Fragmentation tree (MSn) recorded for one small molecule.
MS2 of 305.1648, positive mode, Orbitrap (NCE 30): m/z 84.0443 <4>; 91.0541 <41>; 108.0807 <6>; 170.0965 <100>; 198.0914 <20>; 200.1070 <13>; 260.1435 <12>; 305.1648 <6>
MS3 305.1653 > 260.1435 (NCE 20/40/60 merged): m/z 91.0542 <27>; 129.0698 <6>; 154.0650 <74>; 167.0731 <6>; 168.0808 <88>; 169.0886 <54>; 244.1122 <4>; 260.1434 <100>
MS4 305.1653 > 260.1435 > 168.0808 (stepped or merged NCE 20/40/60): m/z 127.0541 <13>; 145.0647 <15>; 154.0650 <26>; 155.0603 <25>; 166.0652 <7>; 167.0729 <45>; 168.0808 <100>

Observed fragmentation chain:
C20H21N2O+ -(CH3NO)-> C19H18N+ -(C7H8)-> C12H10N+
What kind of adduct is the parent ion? [M+H]+
What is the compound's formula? C20H20N2O
Structure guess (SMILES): Cc1[nH]c2ccccc2c1C1CCC(=O)N1Cc1ccccc1
Title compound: 1-benzyl-5-(2-methyl-1H-indol-3-yl)-2-pyrrolidinone
